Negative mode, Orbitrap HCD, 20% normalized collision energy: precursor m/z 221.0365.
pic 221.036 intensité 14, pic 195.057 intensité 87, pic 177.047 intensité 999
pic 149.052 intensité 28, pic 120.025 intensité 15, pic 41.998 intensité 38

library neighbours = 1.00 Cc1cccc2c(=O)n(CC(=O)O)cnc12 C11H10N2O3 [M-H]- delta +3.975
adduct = [M-H]-
neutral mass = 222.0441
formula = C10H7FN2O3
fragments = 177.047 C9H6FN2O-, 41.998 CNO-
rdbe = 8
groups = carboxylic acid; benzene ring; pyrimidine; aryl fluoride
smiles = c12ccc(F)cc1c(=O)n(CC(=O)O)cn2
name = 2-(6-fluoro-4-oxo-3,4-dihydroquinazolin-3-yl)acetic acid
